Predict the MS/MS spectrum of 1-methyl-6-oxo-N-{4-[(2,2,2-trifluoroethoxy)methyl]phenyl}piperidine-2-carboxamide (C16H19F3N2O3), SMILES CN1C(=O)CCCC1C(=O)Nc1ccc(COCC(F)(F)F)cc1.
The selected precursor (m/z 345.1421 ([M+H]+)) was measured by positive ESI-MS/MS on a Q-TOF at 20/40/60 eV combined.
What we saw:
# m/z	norm. int.	Ion
84.0808	17	C5H10N+
106.0652	15	C7H8N+
112.0760	100	C6H10NO+
245.1289	13	C14H17N2O2+
345.1421	20	C16H20F3N2O3+
CCS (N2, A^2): 189.4
